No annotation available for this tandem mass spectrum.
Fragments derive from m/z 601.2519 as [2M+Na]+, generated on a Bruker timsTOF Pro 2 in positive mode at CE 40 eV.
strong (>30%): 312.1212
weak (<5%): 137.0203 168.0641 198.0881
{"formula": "C16H19NO4", "rdbe": "8", "groups": "carboxylic acid; amide; benzene ring; furan", "smiles": "c1cccc2cc(C(C)N(C)C(=O)CCCC(=O)O)oc12"}
